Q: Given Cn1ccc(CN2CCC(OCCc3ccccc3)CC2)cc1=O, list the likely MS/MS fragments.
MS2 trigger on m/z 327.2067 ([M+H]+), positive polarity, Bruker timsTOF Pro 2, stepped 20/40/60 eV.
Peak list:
94.0658 409 C6H8N+ / 122.0606 99 C7H8NO+ / 123.0682 142 C7H9NO+ / 134.0970 106 / 151.0871 142 C8H11N2O+ / 177.1388 82 C11H17N2+ / 205.1339 668 C12H17N2O+ / 327.2070 999 C20H27N2O2+
